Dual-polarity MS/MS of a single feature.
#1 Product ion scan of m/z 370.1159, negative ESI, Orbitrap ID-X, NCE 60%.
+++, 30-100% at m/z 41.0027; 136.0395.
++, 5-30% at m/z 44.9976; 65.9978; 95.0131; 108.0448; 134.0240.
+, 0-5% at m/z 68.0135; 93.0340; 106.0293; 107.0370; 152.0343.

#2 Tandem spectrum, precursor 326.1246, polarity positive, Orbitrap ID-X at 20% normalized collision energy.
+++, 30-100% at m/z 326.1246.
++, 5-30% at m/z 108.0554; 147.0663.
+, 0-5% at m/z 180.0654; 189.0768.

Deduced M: 325.1177 from 370.1159 as [M+HCOO]-; 325.1173 from 326.1246 as [M+H]+.
Which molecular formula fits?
C16H15N5O3
Peak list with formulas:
from the [M+H]+ precursor, 147.0663 C7H7N4+
Putative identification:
N-(2H-1,3-BENZODIOXOL-5-YL)-3-({IMIDAZO[1,2-A]PYRAZIN-3-YL}AMINO)PROPANAMIDE
Enter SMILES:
O=C(CCNc1cnc2cnccn12)Nc1ccc2c(c1)OCO2
